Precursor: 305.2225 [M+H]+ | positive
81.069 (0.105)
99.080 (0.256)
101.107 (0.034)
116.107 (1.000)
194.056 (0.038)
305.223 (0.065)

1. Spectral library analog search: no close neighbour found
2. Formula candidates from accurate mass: C18H28N2O2 (+0.5 ppm), C11H28N8S (-1.8 ppm), C13H29ClN6 (+3.3 ppm), C16H33O3P (-5.0 ppm); 5 CHNOPSFCl formulas within 5 ppm
3. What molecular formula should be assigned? C18H28N2O2
4. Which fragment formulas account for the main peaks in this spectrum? 116.107 C6H14NO+, 99.080 C6H11O+, 81.069 C6H9+
5. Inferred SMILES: Cc1ccccc1C(C)(C)CNC(=O)NC1CCCOCC1
6. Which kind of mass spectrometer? Orbitrap ID-X
7. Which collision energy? 20% (normalized)
